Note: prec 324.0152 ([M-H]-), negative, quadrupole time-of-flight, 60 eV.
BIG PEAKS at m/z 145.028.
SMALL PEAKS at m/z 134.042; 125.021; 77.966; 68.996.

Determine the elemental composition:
C11H10F3NO5S
Which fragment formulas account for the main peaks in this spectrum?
145.028 C7H4F3-, 125.021 C7H3F2-, 77.966 NO2S-, 68.996 CF3-
RDB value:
6
What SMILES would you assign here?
O=C(O)C1(O)CN(S(=O)(=O)c2ccccc2C(F)(F)F)C1
Assigned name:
3-hydroxy-1-[2-(trifluoromethyl)benzenesulfonyl]azetidine-3-carboxylic acid
